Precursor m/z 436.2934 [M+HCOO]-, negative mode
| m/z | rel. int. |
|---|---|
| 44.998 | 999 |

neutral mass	391.2947
candidate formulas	C21H37N5O2 (+1.2 ppm), C19H42N3O3P (-3.0 ppm), C16H38ClN9 (+3.4 ppm), C20H41NO6 (+4.6 ppm); 7 CHNOPSFCl formulas within 5 ppm
formula	C21H37N5O2
groups	tertiary amine, urea, morpholine, pyrazole
smiles	CCC1(CC)CCC(NC(=O)NCC2OCCN(C)C2c2cnn(C)c2)CC1
instrument	Orbitrap ID-X
collision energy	NCE 60%
